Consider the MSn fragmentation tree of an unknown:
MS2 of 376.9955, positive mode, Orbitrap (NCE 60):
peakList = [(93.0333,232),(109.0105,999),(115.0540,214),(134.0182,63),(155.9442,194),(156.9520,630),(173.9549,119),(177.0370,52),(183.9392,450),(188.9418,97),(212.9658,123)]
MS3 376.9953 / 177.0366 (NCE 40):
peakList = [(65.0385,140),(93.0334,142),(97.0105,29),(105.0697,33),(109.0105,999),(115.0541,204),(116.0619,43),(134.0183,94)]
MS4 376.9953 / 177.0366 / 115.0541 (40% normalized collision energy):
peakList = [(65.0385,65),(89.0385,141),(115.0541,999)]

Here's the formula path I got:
C16H14BrN2O2S+, minus C6H5BrN2O gives C10H9OS+, minus CH2OS gives C9H7+
1. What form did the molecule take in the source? [M+H]+
2. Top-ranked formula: C16H13BrN2O2S
3. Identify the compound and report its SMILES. c1cc(C(CNC(=O)c2cncc(Br)c2)c2ccco2)cs1
